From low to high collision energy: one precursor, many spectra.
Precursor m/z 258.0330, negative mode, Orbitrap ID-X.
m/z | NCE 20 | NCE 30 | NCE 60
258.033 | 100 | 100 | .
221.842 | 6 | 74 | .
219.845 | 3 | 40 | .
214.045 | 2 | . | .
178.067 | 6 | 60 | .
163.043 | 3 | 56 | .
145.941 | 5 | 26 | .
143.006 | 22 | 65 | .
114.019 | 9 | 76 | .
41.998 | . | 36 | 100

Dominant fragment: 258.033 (C11H10ClFNO3-) at low energy, 41.998 (CNO-) at high energy.
adduct	[M-H]-
fragments	178.067 C10H9FNO-; 163.043 C9H6FNO-; 143.006 C7H5ClF-; 114.019 C4H4NO3-; 41.998 CNO-
formula	C11H11ClFNO3
smiles	Fc1cc(Cl)c(C(=O)NC(C)C(=O)O)cc1C
